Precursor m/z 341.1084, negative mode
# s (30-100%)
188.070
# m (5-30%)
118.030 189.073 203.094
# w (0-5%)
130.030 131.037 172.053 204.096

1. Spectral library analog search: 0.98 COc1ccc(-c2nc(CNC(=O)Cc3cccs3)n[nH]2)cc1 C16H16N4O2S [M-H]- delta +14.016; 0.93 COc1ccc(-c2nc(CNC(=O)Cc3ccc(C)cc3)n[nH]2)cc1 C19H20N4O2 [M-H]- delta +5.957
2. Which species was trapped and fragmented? [M-H]-
3. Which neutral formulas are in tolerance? C14H19FN4O3S (-1.5 ppm), C17H18N4O2S (+1.8 ppm), C10H21ClFN6O2P (+6.0 ppm), C11H18ClF3N6O (-7.6 ppm), C14H22N4O2S2 (-8.0 ppm); 78 CHNOPSFCl formulas within 10 ppm
4. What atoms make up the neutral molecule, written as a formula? C17H18N4O2S
5. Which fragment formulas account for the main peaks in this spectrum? 203.094 C10H11N4O-, 172.053 C9H6N3O-
6. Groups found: amide, methoxy, benzene ring, thiophene
7. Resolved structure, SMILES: c1(-c2nc(CNC(=O)Cc3ccc(C)s3)n[nH]2)ccc(OC)cc1
8. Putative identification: N-{[5-(4-methoxyphenyl)-1H-1,2,4-triazol-3-yl]methyl}-2-(5-methylthiophen-2-yl)acetamide
9. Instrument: Bruker timsTOF Pro 2
10. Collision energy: 40 eV
11. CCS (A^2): 192.9
